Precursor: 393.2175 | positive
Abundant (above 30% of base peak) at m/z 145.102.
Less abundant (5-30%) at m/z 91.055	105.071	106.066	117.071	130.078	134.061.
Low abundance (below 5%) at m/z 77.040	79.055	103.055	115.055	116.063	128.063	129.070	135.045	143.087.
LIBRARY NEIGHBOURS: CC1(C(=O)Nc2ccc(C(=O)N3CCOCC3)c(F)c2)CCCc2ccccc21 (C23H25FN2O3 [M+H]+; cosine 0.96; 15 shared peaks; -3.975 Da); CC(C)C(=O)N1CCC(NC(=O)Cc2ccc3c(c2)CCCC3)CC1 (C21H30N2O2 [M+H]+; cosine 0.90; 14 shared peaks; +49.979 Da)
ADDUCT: [M+H]+
NEUTRAL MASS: 392.2100
FORMULA: C24H28N2O3
PRECURSOR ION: C24H29N2O3+
DIAGNOSTIC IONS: 91.055 = benzyl/tropylium, 77.040 = phenyl
SMILES: c1cc(C(=O)N2CCOCC2)cc(C)c1NC(=O)C1(C)CCCc2ccccc21
INSTRUMENT: Bruker timsTOF Pro 2
COLLISION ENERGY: 60 eV
CCS: 203.9
